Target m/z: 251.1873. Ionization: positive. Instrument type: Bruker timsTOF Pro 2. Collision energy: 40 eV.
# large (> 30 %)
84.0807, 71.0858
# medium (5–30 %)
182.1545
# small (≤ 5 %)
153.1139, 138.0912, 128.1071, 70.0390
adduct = [M+H]+
fragments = 182.1545 C11H20NO+, 84.0807 C5H10N+, 71.0858 C5H11+
formula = C13H22N4O
smiles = CCC(C)(C)C(=O)N1CCCC(n2cncn2)C1
name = 2,2-dimethyl-1-[3-(1H-1,2,4-triazol-1-yl)piperidin-1-yl]butan-1-one
